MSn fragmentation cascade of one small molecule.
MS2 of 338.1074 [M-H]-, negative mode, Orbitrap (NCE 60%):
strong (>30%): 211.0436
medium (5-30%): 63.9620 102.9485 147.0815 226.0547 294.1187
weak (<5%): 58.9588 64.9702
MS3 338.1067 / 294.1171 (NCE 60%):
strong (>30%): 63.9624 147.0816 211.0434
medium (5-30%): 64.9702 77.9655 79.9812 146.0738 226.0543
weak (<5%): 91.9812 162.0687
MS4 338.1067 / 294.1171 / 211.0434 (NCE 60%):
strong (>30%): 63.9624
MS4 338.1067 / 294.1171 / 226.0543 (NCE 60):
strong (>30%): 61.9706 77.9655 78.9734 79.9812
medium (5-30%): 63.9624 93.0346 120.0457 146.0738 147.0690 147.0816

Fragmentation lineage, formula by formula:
C16H20NO5S-, minus CO2 gives C15H20NO3S-, minus C5H9N gives C10H11O3S-
C16H20NO5S-, minus CO2 gives C15H20NO3S-, minus C5H8 gives C10H12NO3S-
Elemental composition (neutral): C16H21NO5S. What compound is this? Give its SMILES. CC1C(C(=O)O)CCN1S(=O)(=O)c1ccc2c(c1)CC(C)(C)O2.
